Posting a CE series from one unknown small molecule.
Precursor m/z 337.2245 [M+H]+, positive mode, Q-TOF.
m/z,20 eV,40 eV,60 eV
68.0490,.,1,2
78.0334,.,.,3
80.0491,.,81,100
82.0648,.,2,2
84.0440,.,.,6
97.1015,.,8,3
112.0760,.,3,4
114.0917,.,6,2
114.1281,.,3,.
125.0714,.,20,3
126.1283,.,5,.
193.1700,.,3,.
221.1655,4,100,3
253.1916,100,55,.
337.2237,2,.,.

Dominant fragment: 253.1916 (C14H25N2O2+) at low energy, 80.0491 (C5H6N+) at high energy.
Annotate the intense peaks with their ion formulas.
253.1916 C14H25N2O2+, 221.1655 C13H21N2O+, 125.0714 C6H9N2O+, 80.0491 C5H6N+
Empirical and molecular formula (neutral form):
C17H28N4O3
Identify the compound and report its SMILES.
COC1CC(c2nnc(C)o2)N(CC(=O)NCC2CCCCC2)C1
